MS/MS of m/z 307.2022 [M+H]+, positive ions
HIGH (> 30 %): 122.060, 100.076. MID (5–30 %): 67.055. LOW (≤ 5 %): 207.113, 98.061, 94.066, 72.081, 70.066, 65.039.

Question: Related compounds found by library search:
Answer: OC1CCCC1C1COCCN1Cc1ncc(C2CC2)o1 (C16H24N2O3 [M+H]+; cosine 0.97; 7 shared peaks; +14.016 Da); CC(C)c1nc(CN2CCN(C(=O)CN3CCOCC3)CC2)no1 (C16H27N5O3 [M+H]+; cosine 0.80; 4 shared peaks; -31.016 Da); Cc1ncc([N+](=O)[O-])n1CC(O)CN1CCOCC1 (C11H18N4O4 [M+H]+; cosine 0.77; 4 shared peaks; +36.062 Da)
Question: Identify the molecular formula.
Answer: C17H26N2O3
Question: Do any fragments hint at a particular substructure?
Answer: 100.076 = methylene-morpholinium
Question: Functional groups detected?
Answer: methoxy; tertiary amine; morpholine
Question: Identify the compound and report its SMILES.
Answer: COC1CCCC1C1COCCN1Cc1ncc(C2CC2)o1
Question: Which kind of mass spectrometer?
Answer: Bruker timsTOF Pro 2
Question: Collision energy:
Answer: 40 eV
Question: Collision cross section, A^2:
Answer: 173.6
